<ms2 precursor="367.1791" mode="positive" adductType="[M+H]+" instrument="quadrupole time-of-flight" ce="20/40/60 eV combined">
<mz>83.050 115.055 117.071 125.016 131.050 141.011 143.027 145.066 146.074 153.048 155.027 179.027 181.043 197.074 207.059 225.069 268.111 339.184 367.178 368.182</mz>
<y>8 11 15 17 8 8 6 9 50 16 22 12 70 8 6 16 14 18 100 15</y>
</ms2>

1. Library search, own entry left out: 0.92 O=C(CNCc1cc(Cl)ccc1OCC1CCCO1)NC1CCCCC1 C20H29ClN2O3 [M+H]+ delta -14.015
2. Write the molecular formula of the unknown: C19H27ClN2O3
3. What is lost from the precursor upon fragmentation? CO (carbon monoxide) to 339.184
4. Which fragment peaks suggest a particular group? 125.016 = chlorobenzyl
5. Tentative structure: CCN1CCCN(Cc2cc(Cl)ccc2OCC2CCCO2)CC1=O
6. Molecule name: 4-({5-chloro-2-[(oxolan-2-yl)methoxy]phenyl}methyl)-1-ethyl-1,4-diazepan-2-one
